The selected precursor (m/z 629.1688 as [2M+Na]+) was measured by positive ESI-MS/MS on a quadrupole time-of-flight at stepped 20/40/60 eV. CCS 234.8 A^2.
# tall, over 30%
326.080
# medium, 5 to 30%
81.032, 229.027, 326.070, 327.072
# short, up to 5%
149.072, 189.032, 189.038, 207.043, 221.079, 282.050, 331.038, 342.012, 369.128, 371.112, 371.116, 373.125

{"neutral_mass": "303.0907", "formula": "C16H14FNO4", "fragments": "326.080 C16H14FNNaO4+, 81.032 C5H5O+", "smiles": "O=C(O)C1CCCN1C(=O)c1ccc(-c2ccccc2F)o1"}
